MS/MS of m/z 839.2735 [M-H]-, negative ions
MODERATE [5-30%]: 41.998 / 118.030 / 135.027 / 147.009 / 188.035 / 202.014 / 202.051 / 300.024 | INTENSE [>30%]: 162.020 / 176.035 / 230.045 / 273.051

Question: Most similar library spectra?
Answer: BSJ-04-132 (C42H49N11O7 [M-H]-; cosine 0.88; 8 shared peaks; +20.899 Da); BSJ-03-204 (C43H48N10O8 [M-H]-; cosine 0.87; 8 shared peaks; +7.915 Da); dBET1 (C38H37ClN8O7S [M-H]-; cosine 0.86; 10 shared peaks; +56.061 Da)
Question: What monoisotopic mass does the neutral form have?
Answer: 840.2820
Question: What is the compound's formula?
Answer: C42H45ClN8O7S
Question: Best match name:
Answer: dBET6
Question: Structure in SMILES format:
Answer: Cc1sc2c(c1C)C(c1ccc(Cl)cc1)=NC(CC(=O)NCCCCCCCCNC(=O)COc1cccc3c1C(=O)N(C1CCC(=O)NC1=O)C3=O)c1nnc(C)n1-2
Question: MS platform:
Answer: Orbitrap ID-X, MSn scans merged into one pseudo-MS2
Question: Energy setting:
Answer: merged NCE 20/30/40/60
